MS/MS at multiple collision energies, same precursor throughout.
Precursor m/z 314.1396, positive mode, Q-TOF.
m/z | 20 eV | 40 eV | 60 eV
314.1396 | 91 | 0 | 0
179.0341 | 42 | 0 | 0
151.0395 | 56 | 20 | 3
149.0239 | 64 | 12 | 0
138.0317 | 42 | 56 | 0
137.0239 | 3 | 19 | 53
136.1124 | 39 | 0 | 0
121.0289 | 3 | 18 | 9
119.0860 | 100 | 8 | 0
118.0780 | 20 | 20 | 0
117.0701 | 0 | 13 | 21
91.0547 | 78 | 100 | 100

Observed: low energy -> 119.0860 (C9H11+) base peak; high energy -> 91.0547 (C7H7+) base peak.
1. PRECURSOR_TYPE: [M+H]+
2. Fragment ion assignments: 179.0341 C9H7O4+, 151.0395 C8H7O3+, 149.0239 C8H5O3+, 137.0239 C7H5O3+, 136.1124 C9H14N+, 121.0289 C7H5O2+, 119.0860 C9H11+, 118.0780 C9H10+
3. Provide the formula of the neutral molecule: C18H19NO4
4. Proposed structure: CC(CNC(=O)COc1ccc2c(c1)OCO2)c1ccccc1
